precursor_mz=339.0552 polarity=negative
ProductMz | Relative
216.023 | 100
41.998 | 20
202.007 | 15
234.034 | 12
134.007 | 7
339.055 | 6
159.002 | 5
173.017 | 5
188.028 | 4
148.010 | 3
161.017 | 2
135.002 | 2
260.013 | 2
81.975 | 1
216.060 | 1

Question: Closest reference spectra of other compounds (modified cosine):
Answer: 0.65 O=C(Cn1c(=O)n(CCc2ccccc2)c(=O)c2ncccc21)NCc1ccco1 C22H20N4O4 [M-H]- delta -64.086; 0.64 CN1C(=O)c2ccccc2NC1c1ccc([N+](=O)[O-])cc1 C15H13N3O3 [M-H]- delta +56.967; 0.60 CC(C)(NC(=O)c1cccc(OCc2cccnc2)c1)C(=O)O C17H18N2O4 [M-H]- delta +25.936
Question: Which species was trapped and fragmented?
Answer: [M-H]-
Question: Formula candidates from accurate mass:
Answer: C16H12N4O3S (-1.6 ppm), C10H11F3N4O6 (-1.7 ppm), C14H6F2N8O (-2.3 ppm); 55 CHNOPSFCl formulas within 5 ppm
Question: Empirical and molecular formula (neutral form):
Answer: C16H12N4O3S
Question: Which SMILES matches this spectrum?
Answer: O=C(Cn1cnc2c(sc3ncccc32)c1=O)NCc1ccco1
Question: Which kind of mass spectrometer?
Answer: Orbitrap ID-X
Question: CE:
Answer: NCE 20/30/60 merged
